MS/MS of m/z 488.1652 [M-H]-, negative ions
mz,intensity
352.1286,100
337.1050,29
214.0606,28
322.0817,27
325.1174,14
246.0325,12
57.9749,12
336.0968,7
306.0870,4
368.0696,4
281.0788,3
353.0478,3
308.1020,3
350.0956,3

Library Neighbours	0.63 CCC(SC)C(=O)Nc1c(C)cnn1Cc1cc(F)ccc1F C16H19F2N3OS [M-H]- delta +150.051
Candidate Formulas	C27H27N3O4S (+0.5 ppm), C17H36N3O7PS2 (-1.5 ppm), C25H24FN7OS (-4.6 ppm); 155 CHNOPSFCl formulas within 5 ppm
Formula	C27H27N3O4S
Smiles	COc1ccc(C2C3=C(CCCC3=O)Nc3[nH]c(SCc4ccc(C)cc4)nc(=O)c32)cc1OC
Instrument	Orbitrap ID-X
Collision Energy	45% (normalized)
